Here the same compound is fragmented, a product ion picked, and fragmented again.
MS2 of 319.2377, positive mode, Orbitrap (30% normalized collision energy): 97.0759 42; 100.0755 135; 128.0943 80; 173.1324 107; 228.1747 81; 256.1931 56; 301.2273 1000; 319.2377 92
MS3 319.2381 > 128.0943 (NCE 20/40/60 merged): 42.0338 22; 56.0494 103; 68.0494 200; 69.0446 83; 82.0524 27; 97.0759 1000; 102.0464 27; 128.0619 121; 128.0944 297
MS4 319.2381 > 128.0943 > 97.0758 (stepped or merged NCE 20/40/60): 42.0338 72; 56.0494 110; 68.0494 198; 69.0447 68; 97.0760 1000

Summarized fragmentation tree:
C19H31N2O2+ -(C13H19O)-> C6H12N2O+ -(CH3O)-> C5H9N2+
Which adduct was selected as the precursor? [M+H]+. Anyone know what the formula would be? C19H30N2O2. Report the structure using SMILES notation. OCCN1CCN(CC(O)c2ccc(C3CCCC3)cc2)CC1.
